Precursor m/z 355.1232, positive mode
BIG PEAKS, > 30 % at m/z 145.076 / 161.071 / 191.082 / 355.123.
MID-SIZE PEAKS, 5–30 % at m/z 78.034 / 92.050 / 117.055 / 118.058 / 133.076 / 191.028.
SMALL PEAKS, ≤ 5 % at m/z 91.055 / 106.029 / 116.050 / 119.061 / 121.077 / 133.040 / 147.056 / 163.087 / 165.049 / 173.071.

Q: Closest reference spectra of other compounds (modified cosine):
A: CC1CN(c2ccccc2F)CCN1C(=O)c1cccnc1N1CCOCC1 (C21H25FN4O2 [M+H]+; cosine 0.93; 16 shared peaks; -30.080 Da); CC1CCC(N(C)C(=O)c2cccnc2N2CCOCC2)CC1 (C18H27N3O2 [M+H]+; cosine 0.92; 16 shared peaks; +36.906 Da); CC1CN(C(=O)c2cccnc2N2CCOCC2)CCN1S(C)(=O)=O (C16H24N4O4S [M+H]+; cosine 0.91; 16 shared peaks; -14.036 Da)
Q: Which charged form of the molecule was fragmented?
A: [M+H]+
Q: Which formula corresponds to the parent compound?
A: C18H18N4O2S
Q: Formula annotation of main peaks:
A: 191.082 C10H11N2O2+; 161.071 C9H9N2O+; 145.076 C9H9N2+
Q: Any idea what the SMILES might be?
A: Cc1nc2ccc(NC(=O)c3cccnc3N3CCOCC3)cc2s1
Q: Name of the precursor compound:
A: N-(2-methyl-1,3-benzothiazol-6-yl)-2-(morpholin-4-yl)pyridine-3-carboxamide
Q: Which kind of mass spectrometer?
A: Bruker timsTOF Pro 2
Q: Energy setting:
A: stepped 20/40/60 eV
Q: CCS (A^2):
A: 188.8
